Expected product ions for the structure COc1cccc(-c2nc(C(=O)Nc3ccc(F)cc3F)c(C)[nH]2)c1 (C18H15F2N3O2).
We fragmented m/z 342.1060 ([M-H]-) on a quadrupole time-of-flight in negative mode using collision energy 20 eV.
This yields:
m/z 342.1063   379, 322.0999   999, 320.0847   75, 307.0762   66, 306.0694   84, 304.0900   54, 290.0746   44, 187.0884   21
CCS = 182.6
